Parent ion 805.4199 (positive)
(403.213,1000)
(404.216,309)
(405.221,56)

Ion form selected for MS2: [2M+H]+. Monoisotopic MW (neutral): 402.2056. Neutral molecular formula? C24H26N4O2. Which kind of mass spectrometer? Bruker timsTOF Pro 2. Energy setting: 20 eV. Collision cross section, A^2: 286.4.
